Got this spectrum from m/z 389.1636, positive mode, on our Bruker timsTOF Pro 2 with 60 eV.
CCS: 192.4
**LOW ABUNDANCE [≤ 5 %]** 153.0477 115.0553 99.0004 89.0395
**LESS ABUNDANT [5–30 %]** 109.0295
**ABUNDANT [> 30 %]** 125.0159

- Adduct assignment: [M+H]+
- what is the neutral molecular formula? C21H25ClN2O3
- Main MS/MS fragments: 125.0159 C7H6Cl+, 109.0295 C6H5O2+
- Substructure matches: amide, benzene ring, piperidine, furan, aryl chloride
- Output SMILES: Cc1occc1C(=O)NC1CCN(C(=O)C(C)(C)c2ccccc2Cl)CC1
